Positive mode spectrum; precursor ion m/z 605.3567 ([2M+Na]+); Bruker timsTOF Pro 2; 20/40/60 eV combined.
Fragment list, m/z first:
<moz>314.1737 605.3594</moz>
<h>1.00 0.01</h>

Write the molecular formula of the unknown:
C17H25NO3
Peak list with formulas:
314.1737 C17H25NNaO3+
